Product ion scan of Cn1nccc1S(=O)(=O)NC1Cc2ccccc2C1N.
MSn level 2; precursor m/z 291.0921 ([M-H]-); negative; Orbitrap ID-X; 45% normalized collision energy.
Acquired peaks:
S (>30%) at m/z 160.0179 [C4H6N3O2S-].
M (5-30%) at m/z 77.9650 [NO2S-]	81.0453 [C4H5N2-]	145.0070 [C4H5N2O2S-].
W (<5%) at m/z 63.9619 [O2S-]	96.0562	291.0917 [C13H15N4O2S-].
